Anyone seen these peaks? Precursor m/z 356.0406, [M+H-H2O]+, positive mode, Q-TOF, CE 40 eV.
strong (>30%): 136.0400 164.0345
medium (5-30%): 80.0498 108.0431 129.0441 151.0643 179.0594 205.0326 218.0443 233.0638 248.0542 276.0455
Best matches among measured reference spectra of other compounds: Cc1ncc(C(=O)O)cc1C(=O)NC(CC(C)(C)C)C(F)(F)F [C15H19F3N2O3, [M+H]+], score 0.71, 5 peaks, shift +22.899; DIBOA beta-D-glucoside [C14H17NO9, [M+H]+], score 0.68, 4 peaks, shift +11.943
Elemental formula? C15H13F2NO6S
To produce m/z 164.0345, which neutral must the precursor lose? C7H6F2O2S
Proposed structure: COc1cc(C(=O)O)cc(NS(=O)(=O)c2c(F)cccc2F)c1OC
Which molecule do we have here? 3-(2,6-difluorobenzenesulfonamido)-4,5-dimethoxybenzoic acid
